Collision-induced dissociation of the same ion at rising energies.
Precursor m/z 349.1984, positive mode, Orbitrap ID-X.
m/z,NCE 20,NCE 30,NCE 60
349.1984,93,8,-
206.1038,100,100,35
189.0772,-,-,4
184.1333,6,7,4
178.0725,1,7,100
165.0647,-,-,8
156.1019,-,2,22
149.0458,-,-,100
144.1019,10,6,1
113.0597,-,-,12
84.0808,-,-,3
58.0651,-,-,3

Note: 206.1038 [C9H12N5O+] is the top peak at low CE, replaced by 178.0725 [C7H8N5O+] once the energy is high.
1. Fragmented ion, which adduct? [M+H]+
2. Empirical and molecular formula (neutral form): C16H24N6O3
3. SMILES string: COC(=O)C1CCN(CCCNc2nc3c(cnn3C)c(=O)[nH]2)CC1
